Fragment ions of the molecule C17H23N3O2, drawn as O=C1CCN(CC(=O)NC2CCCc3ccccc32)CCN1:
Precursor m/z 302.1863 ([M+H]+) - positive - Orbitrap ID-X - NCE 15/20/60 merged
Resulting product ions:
strong (>30%): 91.0538 [C7H7+] 131.0853 [C10H11+] 172.1081 [C7H14N3O2+]
medium (5-30%): 85.0757 [C4H9N2+] 98.0598 [C5H8NO+] 127.0864 [C6H11N2O+] 129.0695 [C10H9+] 130.0974 [C5H12N3O+] 155.0814 [C7H11N2O2+] 284.1766 [C17H22N3O+] 302.1872 [C17H24N3O2+]
weak (<5%): 116.0617 [C9H8+]
